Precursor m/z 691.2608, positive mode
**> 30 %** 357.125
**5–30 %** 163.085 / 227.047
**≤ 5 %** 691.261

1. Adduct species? [2M+Na]+
2. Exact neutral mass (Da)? 334.1351
3. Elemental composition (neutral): C17H22N2O3S
4. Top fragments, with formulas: 163.085 C7H12N2NaO+
5. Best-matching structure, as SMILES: O=S(=O)(Cc1noc(CCCC)n1)C1CCCc2ccccc21
6. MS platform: Bruker timsTOF Pro 2
7. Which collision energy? 20 eV
8. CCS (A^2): 255.5
